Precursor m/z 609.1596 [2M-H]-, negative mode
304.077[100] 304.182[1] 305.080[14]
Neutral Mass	305.0837
Formula	C12H9F2N7O
Instrument	Bruker timsTOF Pro 2
Collision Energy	20 eV
Ccs	218.8
